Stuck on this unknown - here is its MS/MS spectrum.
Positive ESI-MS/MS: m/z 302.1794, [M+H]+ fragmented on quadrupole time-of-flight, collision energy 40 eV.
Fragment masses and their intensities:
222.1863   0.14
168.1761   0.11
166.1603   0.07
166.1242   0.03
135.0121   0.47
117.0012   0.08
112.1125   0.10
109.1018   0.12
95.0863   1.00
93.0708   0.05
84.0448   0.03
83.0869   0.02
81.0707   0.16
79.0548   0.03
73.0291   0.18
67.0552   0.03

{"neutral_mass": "301.1712", "fragments": "222.1863 C14H24NO+; 135.0121 C4H7O3S+; 109.1018 C8H13+; 95.0863 C7H11+; 81.0707 C6H9+", "formula": "C15H27NO3S", "smiles": "CC(C)C1N(C(=O)CCS(C)(=O)=O)CC12CCCCC2", "name": "3-methanesulfonyl-1-[1-(propan-2-yl)-2-azaspiro[3.5]nonan-2-yl]propan-1-one"}
